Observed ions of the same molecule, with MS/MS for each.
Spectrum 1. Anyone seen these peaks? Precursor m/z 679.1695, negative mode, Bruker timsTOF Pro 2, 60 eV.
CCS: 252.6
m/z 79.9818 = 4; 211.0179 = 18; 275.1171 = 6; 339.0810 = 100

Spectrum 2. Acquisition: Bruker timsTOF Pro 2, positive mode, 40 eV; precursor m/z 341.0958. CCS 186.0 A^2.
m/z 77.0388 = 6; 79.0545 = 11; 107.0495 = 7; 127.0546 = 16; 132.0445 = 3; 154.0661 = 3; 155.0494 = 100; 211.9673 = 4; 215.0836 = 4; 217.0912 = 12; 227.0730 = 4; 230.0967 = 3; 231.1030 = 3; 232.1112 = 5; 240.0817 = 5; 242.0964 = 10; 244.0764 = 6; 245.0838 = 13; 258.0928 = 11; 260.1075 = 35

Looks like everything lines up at 340.0884 from 679.1695 as [2M-H]-; 340.0885 from 341.0958 as [M+H]+ neutral.
{"formula": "C18H16N2O3S", "fragments": "from the [2M-H]- precursor, 339.0810 C18H15N2O3S-; 211.0179 C8H7N2O3S-; 79.9818 H2NO2S-", "smiles": "Cc1ccc(NC(=O)c2ccc3ccccc3c2)cc1S(N)(=O)=O", "name": "N-(4-methyl-3-sulfamoylphenyl)naphthalene-2-carboxamide"}
